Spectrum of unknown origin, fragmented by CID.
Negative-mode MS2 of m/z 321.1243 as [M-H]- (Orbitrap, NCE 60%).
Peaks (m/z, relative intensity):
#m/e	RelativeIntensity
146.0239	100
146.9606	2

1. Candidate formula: C19H18N2O3
2. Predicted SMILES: CC(C)(C)c1ccc(C(=O)NN2C(=O)c3ccccc3C2=O)cc1
